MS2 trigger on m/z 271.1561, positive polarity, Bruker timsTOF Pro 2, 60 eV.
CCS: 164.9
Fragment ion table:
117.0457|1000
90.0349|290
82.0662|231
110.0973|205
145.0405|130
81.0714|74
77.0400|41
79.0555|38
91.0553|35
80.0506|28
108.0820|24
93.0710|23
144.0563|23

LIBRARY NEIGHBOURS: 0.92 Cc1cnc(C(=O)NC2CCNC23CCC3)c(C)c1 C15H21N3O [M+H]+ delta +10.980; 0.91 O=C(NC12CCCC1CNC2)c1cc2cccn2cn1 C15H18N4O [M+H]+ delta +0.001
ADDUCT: [M+H]+
NEUTRAL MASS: 270.1481
FORMULA: C15H18N4O
SMILES: O=C(NC12CCCC1NCC2)c1cc2cccn2cn1
